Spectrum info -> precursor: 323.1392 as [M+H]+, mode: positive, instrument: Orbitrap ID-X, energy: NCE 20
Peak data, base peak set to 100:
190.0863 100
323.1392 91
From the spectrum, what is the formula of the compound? C19H18N2O3. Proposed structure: COc1cccc2c(=O)cc(C)n(CC(=O)Nc3ccccc3)c12.
